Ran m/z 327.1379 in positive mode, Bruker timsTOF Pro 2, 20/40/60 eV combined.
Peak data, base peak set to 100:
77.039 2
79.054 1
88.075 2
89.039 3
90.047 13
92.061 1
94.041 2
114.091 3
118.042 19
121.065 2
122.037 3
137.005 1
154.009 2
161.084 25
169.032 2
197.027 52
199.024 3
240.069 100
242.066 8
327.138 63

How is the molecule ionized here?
[M+H]+
Neutral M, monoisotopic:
326.1300
PRECURSOR_FORMULA:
C15H23N2O4S+
Peak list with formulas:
240.069 C11H14NO3S+; 197.027 C9H9O3S+; 161.084 C10H11NO+
What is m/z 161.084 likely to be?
C10H11NO+
What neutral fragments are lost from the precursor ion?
C4H9NO (morpholine) to 240.069
Is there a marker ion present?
77.039 = phenyl
Neutral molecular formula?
C15H22N2O4S
DBE:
6
Functional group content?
amide, tertiary amine, benzene ring, morpholine
SMILES:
Cc1ccc(C(=O)NCCN2CCOCC2)cc1S(C)(=O)=O
